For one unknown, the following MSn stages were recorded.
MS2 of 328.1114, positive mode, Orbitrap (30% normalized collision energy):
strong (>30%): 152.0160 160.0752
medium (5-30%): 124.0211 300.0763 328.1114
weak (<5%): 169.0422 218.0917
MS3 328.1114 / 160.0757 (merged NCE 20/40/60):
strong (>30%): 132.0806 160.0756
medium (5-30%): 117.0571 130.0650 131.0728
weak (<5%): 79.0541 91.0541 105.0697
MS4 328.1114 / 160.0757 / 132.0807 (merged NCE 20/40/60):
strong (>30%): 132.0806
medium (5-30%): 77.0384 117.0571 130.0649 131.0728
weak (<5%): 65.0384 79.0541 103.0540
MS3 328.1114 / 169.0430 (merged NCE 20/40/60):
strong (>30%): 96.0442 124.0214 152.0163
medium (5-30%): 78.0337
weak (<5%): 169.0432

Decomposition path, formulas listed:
C17H18N3O2S+, minus C7H8N2OS gives C10H10NO+, minus CO gives C9H10N+
C17H18N3O2S+, minus C10H9NO gives C7H9N2OS+
- Adduct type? [M+H]+
- Candidate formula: C17H17N3O2S
- What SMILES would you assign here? O=C(CSc1ccccn1)NCc1ccc2c(c1)CCC(=O)N2
- Common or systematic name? N-[(2-oxo-1,2,3,4-tetrahydroquinolin-6-yl)methyl]-2-(pyridin-2-ylsulfanyl)acetamide
